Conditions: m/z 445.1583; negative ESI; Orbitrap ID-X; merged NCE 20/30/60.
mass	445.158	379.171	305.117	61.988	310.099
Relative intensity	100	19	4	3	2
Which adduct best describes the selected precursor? [M+Cl]-
Candidate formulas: C15H25F3N6O4 (-0.1 ppm), C17H32Cl2F4N2 (+2.5 ppm), C12H26N8O8 (+3.8 ppm), C22H28F2O5 (-3.9 ppm); 62 CHNOPSFCl formulas within 5 ppm
Top-ranked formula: C22H28F2O5
Determine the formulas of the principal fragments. 379.171 C21H25F2O4-
Resolved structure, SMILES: C1=CC2(C)C(=CC1=O)C(F)CC1C3CC(C)C(O)(C(=O)CO)C3(C)CC(O)C12F
